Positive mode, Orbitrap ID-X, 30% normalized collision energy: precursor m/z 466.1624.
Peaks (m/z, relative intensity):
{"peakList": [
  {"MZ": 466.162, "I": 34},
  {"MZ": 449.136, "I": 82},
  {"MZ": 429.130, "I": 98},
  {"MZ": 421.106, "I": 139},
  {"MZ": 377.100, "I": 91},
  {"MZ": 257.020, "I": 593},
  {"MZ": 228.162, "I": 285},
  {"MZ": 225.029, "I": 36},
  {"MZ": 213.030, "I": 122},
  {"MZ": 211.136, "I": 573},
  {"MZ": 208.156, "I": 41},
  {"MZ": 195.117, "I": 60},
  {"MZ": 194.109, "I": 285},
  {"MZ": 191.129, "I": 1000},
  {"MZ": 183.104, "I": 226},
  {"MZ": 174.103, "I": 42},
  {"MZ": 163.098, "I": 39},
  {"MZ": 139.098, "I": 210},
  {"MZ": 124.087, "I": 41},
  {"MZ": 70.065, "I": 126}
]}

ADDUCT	[M+H]+
FORMULA	C20H22F3N7OS
CLASS	Organoheterocyclic compounds > Azoles > Thiazoles
SMILES	Cn1ncc(NC(=O)c2nc(-c3c(F)cccc3F)sc2N)c1N1CCC(N)C(F)CC1
